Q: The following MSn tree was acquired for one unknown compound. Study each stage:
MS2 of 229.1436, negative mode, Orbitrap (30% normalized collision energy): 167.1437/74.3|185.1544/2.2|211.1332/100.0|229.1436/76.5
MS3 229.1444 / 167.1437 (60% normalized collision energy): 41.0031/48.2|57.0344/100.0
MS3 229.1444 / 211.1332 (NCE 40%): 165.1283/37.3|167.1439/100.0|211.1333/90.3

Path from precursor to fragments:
C12H21O4-, minus CH2O3 gives C11H19O-
C12H21O4-, minus H2O gives C12H19O3-
1. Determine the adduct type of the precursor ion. [M-H]-
2. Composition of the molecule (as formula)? C12H22O4
3. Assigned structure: O=C(O)CCCCCCCCCCC(=O)O
4. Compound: Dodecanedioic acid
5. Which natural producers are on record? Phaseolus vulgaris, Homo sapiens
